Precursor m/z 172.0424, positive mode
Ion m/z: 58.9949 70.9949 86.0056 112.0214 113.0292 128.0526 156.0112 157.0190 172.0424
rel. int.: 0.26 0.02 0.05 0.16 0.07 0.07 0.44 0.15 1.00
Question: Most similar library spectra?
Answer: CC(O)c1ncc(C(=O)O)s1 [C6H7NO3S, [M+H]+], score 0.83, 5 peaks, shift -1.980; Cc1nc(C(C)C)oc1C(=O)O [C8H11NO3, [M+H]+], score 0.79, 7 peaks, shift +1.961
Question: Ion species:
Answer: [M+H]+
Question: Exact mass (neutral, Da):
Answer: 171.0354
Question: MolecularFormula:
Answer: C7H9NO2S
Question: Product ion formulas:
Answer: 157.0190 C6H7NO2S+, 156.0112 C6H6NO2S+, 128.0526 C6H10NS+, 113.0292 C5H7NS+, 112.0214 C5H6NS+
Question: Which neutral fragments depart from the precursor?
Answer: CH3 (a methyl radical) to 157.0190, CO2 (carbon dioxide) to 128.0526
Question: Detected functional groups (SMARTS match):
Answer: carboxylic acid, thiazole
Question: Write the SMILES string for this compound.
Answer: CC(C)c1ncc(C(=O)O)s1
Question: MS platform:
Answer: Orbitrap ID-X, MSn scans merged into one pseudo-MS2
Question: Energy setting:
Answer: NCE 15/20/40/45/60 merged
